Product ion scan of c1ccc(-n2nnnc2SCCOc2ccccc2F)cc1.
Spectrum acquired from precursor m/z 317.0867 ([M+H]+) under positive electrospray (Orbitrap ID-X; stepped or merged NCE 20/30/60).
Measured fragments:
|mz|int|Ion|
|:-:|:-:|:-:|
|142.9960|100||
|139.0553|78|C8H8FO+|
|171.0274|59|C8H8FOS+|
|109.0446|44|C7H6F+|
|91.0540|44|C7H7+|
|115.0010|42||
|317.0852|33|C15H14FN4OS+|
|274.0699|31||
